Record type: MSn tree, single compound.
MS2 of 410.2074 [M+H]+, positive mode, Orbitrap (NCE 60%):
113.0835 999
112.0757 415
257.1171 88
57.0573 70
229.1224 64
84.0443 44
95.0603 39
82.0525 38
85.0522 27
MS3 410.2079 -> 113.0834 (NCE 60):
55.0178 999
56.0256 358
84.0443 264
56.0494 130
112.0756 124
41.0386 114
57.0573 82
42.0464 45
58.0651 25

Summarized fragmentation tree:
C23H28N3O4+ -(C17H17N2O3)-> C6H11NO+
1. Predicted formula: C23H27N3O4
2. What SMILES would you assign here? Cc1c(OC(C)C(=O)NCCCn2ccnc2)ccc2c3c(c(=O)oc12)CCCC3
3. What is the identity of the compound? N-[3-(1H-imidazol-1-yl)propyl]-2-[(4-methyl-6-oxo-7,8,9,10-tetrahydro-6H-benzo[c]chromen-3-yl)oxy]propanamide
